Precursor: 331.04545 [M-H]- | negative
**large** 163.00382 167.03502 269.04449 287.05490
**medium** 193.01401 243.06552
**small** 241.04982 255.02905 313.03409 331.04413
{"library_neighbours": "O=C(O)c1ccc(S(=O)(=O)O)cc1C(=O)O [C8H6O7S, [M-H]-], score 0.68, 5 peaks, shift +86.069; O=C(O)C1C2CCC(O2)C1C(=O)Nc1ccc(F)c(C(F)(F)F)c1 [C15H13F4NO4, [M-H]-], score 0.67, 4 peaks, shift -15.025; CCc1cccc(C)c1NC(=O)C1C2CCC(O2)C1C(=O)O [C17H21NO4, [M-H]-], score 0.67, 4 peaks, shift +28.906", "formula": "C16H12O8", "neutral_losses": "CO2 (carbon dioxide) to 287.05490", "class": "Benzenoids > Benzene and substituted derivatives > Benzophenones", "smiles": "c1(O)cc(C(=O)OC)cc(O)c1C(=O)c1c(O)cccc1C(=O)O", "instrument": "Orbitrap ID-X", "collision_energy": "NCE 20"}
